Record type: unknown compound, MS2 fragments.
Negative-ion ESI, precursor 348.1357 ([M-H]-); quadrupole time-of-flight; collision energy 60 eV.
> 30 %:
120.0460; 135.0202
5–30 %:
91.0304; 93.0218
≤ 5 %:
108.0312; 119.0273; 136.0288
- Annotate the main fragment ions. 135.0202 C6H3N2O2-; 93.0218 C5H3NO-; 91.0304 C5H3N2-
- Neutral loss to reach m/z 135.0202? C14H15NO
- Molecular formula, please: C20H19N3O3
- Identify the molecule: 6-hydroxy-N-(1-{4-[(pyridin-3-yl)methoxy]phenyl}ethyl)pyridine-3-carboxamide
- Suggested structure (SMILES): CC(NC(=O)c1ccc(O)nc1)c1ccc(OCc2cccnc2)cc1
